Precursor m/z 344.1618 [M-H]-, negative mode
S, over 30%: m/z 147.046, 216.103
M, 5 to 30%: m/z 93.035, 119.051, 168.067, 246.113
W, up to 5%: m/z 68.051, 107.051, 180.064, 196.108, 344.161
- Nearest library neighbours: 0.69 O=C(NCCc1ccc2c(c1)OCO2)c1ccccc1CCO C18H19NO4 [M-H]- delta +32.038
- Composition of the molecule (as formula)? C18H23N3O4
- How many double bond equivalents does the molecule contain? 9
- SMILES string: c1cccc(O)c1CCC(=O)NC1(c2nc(CC)no2)CCOCC1
- Instrument: Bruker timsTOF Pro 2
- Collision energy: 40 eV
- CCS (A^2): 183.5
